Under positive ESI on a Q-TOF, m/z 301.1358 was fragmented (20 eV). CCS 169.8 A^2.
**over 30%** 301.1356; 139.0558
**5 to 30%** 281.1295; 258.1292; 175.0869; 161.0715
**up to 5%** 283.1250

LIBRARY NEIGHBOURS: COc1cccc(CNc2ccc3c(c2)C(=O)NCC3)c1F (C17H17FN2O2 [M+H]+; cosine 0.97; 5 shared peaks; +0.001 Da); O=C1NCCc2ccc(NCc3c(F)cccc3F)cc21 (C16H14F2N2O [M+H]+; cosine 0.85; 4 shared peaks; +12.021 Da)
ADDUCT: [M+H]+
FORMULA: C17H17FN2O2
NEUTRAL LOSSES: FH (hydrogen fluoride) to 281.1295, CHNO (isocyanic acid) to 258.1292
GROUPS: lactam, methoxy, aniline nitrogen, benzene ring, aryl fluoride
SMILES: COc1ccc(F)c(CNc2ccc3c(c2)C(=O)NCC3)c1
